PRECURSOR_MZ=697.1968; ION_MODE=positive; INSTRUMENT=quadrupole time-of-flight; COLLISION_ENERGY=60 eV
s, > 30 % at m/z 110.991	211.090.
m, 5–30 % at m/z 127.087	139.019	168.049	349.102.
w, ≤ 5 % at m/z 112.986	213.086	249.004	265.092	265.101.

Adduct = [2M+H]+
Formula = C17H17FN2O3S
Fragments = 349.102 C17H18FN2O3S+, 211.090 C10H15N2OS+, 139.019 C7H4FO2+, 127.087 C6H11N2O+
Name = 3-fluoro-2-[4-(thiophene-2-carbonyl)-1,4-diazepane-1-carbonyl]phenol
Smiles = O=C(c1cccs1)N1CCCN(C(=O)c2c(O)cccc2F)CC1
